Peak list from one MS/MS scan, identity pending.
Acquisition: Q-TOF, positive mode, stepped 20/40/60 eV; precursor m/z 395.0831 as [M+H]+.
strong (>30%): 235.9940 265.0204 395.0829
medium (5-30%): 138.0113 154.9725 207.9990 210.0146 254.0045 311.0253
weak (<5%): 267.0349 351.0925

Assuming [M+H]+, subtracting the adduct gives 395.0831 - 1.0073 = 394.0758 Da for the neutral.
Of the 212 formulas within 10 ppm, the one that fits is C18H19ClN2O4S (+1.1 ppm, RDBE 10).
How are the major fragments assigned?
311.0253 C13H12ClN2O3S+, loss of C5H8O
265.0204 C12H10ClN2OS+, loss of C6H10O3
235.9940 C11H7ClNOS+, loss of C7H13NO3
210.0146 C10H9ClNS+, loss of C8H11NO4
207.9990 C10H7ClNS+, loss of C8H13NO4
Substructure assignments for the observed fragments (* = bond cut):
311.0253 *N(CC(=O)O)C(=O)c1sc(-c2cccc(Cl)c2)nc1C
265.0204 *CN(*)C(=O)c1sc(-c2cccc(Cl)c2)nc1C
235.9940 *C(=O)c1sc(-c2cccc(Cl)c2)nc1C
210.0146 *c1sc(-c2cccc(Cl)c2)nc1C
So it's Cc1nc(-c2cccc(Cl)c2)sc1C(=O)N(CC(=O)O)C1CCOCC1, which fits C18H19ClN2O4S.
